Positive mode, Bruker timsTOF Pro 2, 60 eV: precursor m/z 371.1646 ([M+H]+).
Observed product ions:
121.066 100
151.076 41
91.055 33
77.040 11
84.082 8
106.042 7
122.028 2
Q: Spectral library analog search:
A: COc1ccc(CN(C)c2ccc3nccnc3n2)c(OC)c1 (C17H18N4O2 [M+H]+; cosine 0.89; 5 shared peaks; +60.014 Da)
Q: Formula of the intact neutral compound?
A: C17H26N2O5S
Q: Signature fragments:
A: 121.066 = methoxybenzyl, 91.055 = benzyl/tropylium, 84.082 = tetrahydropyridinium (piperidine type), 77.040 = phenyl
Q: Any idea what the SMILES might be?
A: CCS(=O)(=O)N1CCC(NC(=O)Cc2ccc(OC)cc2OC)CC1
